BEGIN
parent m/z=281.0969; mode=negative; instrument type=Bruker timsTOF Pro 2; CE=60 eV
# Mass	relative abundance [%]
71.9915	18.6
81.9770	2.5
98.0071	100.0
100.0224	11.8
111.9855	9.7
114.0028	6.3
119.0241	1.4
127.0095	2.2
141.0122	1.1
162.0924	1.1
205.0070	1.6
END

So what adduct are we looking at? [M-H]-. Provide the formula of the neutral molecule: C13H18N2O3S. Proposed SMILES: Cc1nscc1C(=O)NC1(C(=O)O)CCCCCC1.
